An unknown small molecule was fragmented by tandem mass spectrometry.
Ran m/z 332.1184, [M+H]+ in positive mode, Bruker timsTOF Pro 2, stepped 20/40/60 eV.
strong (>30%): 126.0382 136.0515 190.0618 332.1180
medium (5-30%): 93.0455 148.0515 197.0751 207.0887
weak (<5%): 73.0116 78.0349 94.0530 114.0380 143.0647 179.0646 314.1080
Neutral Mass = 331.1103
Precursor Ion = C15H18N5O2S+
Fragments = 190.0618 C9H8N3O2+; 136.0515 C6H6N3O+; 126.0382 C6H8NS+
Formula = C15H17N5O2S
Rdbe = 10
Smiles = Cc1csc(CCNC(=O)CCn2nc3ccccn3c2=O)n1
